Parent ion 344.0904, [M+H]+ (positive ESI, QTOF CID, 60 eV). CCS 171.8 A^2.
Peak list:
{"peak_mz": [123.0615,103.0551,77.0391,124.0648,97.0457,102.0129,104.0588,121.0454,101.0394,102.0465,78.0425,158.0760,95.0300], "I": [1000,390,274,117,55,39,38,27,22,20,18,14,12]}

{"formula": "C14H18FN3O2S2", "smiles": "Cc1ccc(CS(=O)(=O)Nc2nnc(C(C)(C)C)s2)c(F)c1"}
